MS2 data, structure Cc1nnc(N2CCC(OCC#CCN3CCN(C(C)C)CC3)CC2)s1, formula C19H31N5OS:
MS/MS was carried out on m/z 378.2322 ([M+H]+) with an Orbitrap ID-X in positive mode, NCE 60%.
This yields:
major (over 30%) | 128.028 [C4H6N3S+],182.075 [C8H12N3S+]
moderate (5 to 30%) | 56.049 [C3H6N+],70.065 [C4H8N+],72.081 [C4H10N+],83.060 [C4H7N2+],84.068 [C4H8N2+],84.081 [C5H10N+],86.096 [C5H12N+],94.065 [C6H8N+],98.096 [C6H12N+],99.001 [C3H3N2S+],99.091 [C5H11N2+],108.081 [C7H10N+],111.091 [C6H11N2+],113.107 [C6H13N2+],126.115 [C7H14N2+],141.138 [C8H17N2+],154.043 [C6H8N3S+],200.085 [C8H14N3OS+]
